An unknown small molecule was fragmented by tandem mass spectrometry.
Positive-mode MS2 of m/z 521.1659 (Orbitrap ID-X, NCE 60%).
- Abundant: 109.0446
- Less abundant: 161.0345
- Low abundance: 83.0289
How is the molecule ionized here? [M+H]+. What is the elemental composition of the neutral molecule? C27H25FN4O4S. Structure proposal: CCOC(=O)c1ccc(-n2cc(Cc3cnc(OCC)nc3)c(=O)nc2SCc2ccc(F)cc2)cc1.
